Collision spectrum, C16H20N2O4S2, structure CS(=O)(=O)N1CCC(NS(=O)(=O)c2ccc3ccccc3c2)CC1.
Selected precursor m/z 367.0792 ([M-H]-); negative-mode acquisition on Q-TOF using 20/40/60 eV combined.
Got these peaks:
- abundant (above 30% of base peak): 367.0798, 289.1019
- less abundant (5-30%): 142.0670, 168.0822, 225.1403, 141.0711, 232.0442
- low abundance (below 5%): 191.0171, 127.0558, 206.0288, 174.0145, 63.9633
Collision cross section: 187.6
